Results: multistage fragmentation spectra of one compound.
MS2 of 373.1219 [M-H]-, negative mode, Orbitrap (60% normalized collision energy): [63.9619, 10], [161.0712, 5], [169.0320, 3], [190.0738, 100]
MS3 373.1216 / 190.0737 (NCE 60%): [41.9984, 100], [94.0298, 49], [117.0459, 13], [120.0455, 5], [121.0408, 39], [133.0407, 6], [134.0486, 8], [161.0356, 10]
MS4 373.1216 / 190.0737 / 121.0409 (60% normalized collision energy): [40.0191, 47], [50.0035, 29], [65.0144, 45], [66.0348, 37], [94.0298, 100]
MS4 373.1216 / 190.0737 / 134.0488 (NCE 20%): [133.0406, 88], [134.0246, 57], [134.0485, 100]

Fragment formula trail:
C19H21N2O4S-, minus C9H11O2S gives C10H10N2O2-, minus C3H4O gives C7H6N2O-
formula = C19H22N2O4S
smiles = COc1ccc(NS(=O)(=O)CCc2ccccc2)cc1N1CCCC1=O
